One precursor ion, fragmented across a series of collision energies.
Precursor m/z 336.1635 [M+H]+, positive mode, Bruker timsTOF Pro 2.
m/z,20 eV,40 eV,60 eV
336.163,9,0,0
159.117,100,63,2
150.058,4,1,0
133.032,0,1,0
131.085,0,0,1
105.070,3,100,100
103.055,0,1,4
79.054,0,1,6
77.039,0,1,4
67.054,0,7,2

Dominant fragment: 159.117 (C12H15+) at low energy, 105.070 (C8H9+) at high energy.
fragments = 159.117 C12H15+, 105.070 C8H9+
formula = C18H25NO3S
smiles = Cc1cccc(C2(C(=O)NCC3CCS(=O)(=O)C3)CCCC2)c1
